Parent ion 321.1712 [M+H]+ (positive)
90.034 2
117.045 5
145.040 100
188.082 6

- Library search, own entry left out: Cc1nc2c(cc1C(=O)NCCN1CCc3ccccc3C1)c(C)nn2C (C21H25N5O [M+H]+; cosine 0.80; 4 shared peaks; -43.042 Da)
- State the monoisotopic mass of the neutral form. 320.1637
- Formula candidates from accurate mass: C19H20N4O (+0.7 ppm), C18H25ClN2O (-5.1 ppm), C13H25ClN4O3 (+7.5 ppm); 30 CHNOPSFCl formulas within 10 ppm
- What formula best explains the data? C19H20N4O
- Fragment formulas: 188.082 C10H10N3O+; 145.040 C8H5N2O+; 117.045 C7H5N2+
- Assign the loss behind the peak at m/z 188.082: C9H11N
- Rings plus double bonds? 12
- Identified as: 4-methyl-2-phenyl-1-{pyrazolo[1,5-a]pyridine-3-carbonyl}piperazine
- Structure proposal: c1nn2ccccc2c1C(=O)N1CCN(C)CC1c1ccccc1
- Which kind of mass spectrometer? Bruker timsTOF Pro 2
- Collision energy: 40 eV
- CCS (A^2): 178.9
